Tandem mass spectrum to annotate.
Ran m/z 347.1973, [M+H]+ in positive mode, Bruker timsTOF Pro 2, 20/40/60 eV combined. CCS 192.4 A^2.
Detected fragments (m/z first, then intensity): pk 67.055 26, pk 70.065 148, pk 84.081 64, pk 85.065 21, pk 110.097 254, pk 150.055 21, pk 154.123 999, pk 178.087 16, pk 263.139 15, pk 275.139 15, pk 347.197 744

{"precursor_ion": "C19H27N2O4+", "fragments": "154.123 C9H16NO+, 110.097 C7H12N+, 70.065 C4H8N+", "formula": "C19H26N2O4", "rdbe": "8", "smiles": "CCOC(=O)c1cccc(NC(=O)C2CCCN2C2CCOCC2)c1"}
